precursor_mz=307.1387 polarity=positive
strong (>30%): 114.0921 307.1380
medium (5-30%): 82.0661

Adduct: [M+H]+
Formula: C12H17F3N4O2
Smiles: COC1CC(C(=O)Nc2cnn(CC(F)(F)F)c2)N(C)C1
Instrument: Bruker timsTOF Pro 2
Collision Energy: 20 eV
